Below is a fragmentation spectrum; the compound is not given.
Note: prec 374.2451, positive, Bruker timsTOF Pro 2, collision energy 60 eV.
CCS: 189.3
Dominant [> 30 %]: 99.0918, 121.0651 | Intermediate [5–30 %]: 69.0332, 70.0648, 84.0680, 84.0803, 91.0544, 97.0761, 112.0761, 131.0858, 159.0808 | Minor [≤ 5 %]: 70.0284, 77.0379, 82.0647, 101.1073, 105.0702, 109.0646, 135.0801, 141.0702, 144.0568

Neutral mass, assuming [M+H]+: 374.2451 - 1.0073 = 373.2378 Da.
Candidate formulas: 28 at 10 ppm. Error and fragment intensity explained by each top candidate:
C21H31N3O3 +3.4 ppm, 99%
C16H29F2N7O -6.3 ppm, 96%
C14H28FN9O2 +7.6 ppm, 96%
C19H30F3N3O +10.0 ppm, 96%
C21H31N3O3 explains the most fragment signal, so it is taken as the formula (+3.4 ppm, 8 rings plus double bonds).
Diagnostic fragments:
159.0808 C11H11O+, loss of C10H21N3O2
131.0858 C10H11+, loss of C11H21N3O3
121.0651 C8H9O+, loss of C13H23N3O2
99.0918 C5H11N2+, loss of C16H21NO3
97.0761 C5H9N2+, loss of C16H23NO3
91.0544 C7H7+, loss of C14H25N3O3
84.0680 C4H8N2+, loss of C17H24NO3
70.0648 C4H8N+, loss of C17H24N2O3; pyrrolinium (proline/pyrrolidine immonium)
69.0332 C4H5O+, loss of C17H27N3O2
Substructures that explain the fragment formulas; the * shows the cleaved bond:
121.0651 *COc1ccc(C)cc1
99.0918 *CN1CCN(*)CC1
97.0761 *CN1CCN(*)CC1
91.0544 *c1ccc(C)cc1
Compound: C1CCCN1C(=O)CN1CCN(C(=O)CCCOc2ccc(C)cc2)CC1; Formula: C21H31N3O3
